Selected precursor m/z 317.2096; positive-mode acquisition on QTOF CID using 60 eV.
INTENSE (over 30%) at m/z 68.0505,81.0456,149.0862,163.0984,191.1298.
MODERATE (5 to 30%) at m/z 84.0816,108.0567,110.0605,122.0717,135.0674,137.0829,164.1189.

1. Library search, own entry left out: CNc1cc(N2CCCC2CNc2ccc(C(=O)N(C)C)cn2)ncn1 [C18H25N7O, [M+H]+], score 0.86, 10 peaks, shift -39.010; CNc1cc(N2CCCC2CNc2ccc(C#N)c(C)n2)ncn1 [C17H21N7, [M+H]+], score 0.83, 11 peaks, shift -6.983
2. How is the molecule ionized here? [M+H]+
3. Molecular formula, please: C16H24N6O
4. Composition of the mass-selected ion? C16H25N6O+
5. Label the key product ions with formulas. 191.1298 C10H15N4+, 164.1189 C9H14N3+, 163.0984 C8H11N4+, 137.0829 C6H9N4+, 108.0567 C5H6N3+, 84.0816 C5H10N+, 81.0456 C4H5N2+, 68.0505 C4H6N+
6. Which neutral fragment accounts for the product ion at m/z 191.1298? C6H10N2O
7. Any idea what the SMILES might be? CNc1cc(N2CCCC2CNCc2c(C)noc2C)ncn1
